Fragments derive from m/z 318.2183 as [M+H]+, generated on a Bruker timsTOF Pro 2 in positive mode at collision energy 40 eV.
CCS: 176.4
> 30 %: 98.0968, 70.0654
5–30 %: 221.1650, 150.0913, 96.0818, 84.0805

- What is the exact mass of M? 317.2103
- Fragment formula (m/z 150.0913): C9H12NO+
- What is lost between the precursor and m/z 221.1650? C5H7NO
- What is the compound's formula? C18H27N3O2
- Enter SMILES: Cc1cc(NC(=O)C2CCCN2)ccc1OCCN1CCCC1
- Name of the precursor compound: N-{3-methyl-4-[2-(pyrrolidin-1-yl)ethoxy]phenyl}pyrrolidine-2-carboxamide
